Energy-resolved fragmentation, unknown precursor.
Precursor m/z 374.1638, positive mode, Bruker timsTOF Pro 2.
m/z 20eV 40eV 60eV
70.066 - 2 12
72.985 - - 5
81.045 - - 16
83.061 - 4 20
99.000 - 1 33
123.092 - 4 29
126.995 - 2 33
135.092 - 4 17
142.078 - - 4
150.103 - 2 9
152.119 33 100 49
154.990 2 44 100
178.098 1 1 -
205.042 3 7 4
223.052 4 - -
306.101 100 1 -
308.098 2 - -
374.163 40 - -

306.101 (C15H17ClN3O2+) is most intense at low collision energy but is overtaken by 154.990 (C7H4ClO2+) at high collision energy.
- Precursor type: [M+H]+
- Which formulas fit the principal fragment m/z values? 306.101 C15H17ClN3O2+, 154.990 C7H4ClO2+, 152.119 C8H14N3+, 135.092 C8H11N2+, 126.995 C6H4ClO+, 123.092 C7H11N2+, 99.000 C5H4Cl+, 83.061 C4H7N2+
- Identify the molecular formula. C20H24ClN3O2
- Can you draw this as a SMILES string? O=C(c1cc(Cl)ccc1OC1CCCC1)N1CCCC(c2ccn[nH]2)C1
